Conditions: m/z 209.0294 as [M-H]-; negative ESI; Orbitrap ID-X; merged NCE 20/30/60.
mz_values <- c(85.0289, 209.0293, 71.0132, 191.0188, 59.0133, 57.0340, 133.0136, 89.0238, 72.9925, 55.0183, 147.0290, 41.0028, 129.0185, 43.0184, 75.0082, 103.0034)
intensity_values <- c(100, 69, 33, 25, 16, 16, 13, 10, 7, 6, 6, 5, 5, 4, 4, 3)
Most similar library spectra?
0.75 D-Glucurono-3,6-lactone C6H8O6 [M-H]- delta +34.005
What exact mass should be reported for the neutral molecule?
210.0376
Formulas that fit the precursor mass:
C6H9F2N2O2P (-1.4 ppm), C10H8ClFN2 (+3.2 ppm), C8H7FN4S (-4.1 ppm), C6H10O8 (-4.2 ppm); 7 CHNOPSFCl formulas within 5 ppm
Best-fit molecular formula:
C6H10O8
Can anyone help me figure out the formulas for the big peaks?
191.0188 C6H7O7-; 85.0289 C4H5O2-; 71.0132 C3H3O2-
Which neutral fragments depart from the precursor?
H2O (water) to 191.0188
Predicted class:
Organic oxygen compounds > Organooxygen compounds
What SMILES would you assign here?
O=C(O)C(O)C(O)C(O)C(O)C(=O)O
What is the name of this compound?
mucic acid
Documented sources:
Homo sapiens, Solanum lycopersicum, Solanum tuberosum
